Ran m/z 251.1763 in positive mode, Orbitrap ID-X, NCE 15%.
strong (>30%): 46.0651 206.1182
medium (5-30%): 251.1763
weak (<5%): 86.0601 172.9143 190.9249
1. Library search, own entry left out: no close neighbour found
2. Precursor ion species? [M+H]+
3. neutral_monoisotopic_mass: 250.1681
4. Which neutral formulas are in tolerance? C7H22N8S (+0.8 ppm), C14H22N2O2 (+3.6 ppm), C13H27ClO2 (-3.7 ppm); 5 CHNOPSFCl formulas within 5 ppm
5. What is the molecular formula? C14H22N2O2
6. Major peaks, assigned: 206.1182 C12H16NO2+; 86.0601 C4H8NO+; 46.0651 C2H8N+
7. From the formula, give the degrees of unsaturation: 5
8. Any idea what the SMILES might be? CCN(C)C(=O)Oc1cccc(C(C)N(C)C)c1
9. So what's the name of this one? rivastigmine
